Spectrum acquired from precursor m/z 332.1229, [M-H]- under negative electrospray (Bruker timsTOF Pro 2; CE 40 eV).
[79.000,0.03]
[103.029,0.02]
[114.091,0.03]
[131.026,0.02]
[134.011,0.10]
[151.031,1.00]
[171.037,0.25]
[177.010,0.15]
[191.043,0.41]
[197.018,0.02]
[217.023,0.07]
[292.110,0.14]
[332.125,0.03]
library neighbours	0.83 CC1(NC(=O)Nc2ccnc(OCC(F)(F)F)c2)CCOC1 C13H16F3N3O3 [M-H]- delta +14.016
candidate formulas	C14H18F3N3O3 (+0.5 ppm), C11H19F4N3O4 (-3.0 ppm), C12H23F3NO4P (-4.5 ppm), C10H23NO11 (+9.2 ppm), C9H25ClN5O4P (-9.3 ppm); 54 CHNOPSFCl formulas within 10 ppm
formula	C14H18F3N3O3
fragments	191.043 C7H6F3N2O-; 171.037 C7H5F2N2O-; 151.031 C7H4FN2O-
smiles	C(C)C1COCCN1C(=O)Nc1ccnc(OCC(F)(F)F)c1
